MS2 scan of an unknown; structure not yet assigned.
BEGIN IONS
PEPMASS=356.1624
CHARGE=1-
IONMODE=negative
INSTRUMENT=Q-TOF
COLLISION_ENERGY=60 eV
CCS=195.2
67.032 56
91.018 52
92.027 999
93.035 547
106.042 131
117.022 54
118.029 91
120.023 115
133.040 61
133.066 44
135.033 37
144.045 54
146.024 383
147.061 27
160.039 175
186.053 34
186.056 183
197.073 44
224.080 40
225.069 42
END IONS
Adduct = [M-H]-
Fragments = 186.056 C11H8NO2-, 160.039 C9H6NO2-, 146.024 C8H4NO2-, 106.042 C5H4N3-, 93.035 C6H5O-
Formula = C19H23N3O4
Groups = amide, alcohol, benzene ring, pyrazole
Smiles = O=C(NC1CC(O)C1n1cccn1)c1ccc(OC2CCOCC2)cc1
